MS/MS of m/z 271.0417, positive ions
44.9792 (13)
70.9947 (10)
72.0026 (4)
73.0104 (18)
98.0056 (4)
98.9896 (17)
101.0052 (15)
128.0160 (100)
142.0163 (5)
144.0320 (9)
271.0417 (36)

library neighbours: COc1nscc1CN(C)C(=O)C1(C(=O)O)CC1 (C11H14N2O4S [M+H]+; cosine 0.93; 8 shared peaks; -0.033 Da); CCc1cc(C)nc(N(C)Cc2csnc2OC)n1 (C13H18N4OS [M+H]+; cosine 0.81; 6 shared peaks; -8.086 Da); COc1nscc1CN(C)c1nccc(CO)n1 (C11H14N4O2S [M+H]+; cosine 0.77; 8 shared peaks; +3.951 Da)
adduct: [M+H]+
neutral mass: 270.0342
candidate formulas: C10H11ClN4OS (+0.8 ppm), C9H11N4O2PS (+1.4 ppm), C13H12F2S2 (-1.6 ppm), C12H8F2O5 (+1.6 ppm), C7H11F5O3S (-1.8 ppm); 19 CHNOPSFCl formulas within 5 ppm
formula: C10H11ClN4OS
precursor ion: C10H12ClN4OS+
smiles: c1(OC)nscc1CN(C)c1ncncc1Cl
instrument: Orbitrap ID-X
collision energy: stepped or merged NCE 20/30/60
